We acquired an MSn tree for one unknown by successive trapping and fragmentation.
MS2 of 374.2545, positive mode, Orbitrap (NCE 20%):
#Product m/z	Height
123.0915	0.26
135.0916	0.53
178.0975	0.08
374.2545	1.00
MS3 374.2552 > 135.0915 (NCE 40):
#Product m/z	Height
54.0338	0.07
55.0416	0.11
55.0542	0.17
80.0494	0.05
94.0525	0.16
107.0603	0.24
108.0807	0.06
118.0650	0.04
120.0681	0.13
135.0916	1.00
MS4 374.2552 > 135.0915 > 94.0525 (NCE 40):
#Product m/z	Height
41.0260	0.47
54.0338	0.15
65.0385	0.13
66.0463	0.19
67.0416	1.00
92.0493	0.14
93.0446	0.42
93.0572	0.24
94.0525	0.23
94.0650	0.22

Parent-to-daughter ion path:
C20H32N5O2+ -(C12H21N3O2)-> C8H11N2+ -(C3H5)-> C5H6N2+
Adduct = [M+H]+
Formula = C20H31N5O2
Name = 1-acetyl-N-({5H,6H,7H,8H-imidazo[1,2-a]pyridin-3-yl}methyl)-1,4-diazaspiro[5.5]undecane-4-carboxamide
Smiles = CC(=O)N1CCN(C(=O)NCc2cnc3n2CCCC3)CC12CCCCC2
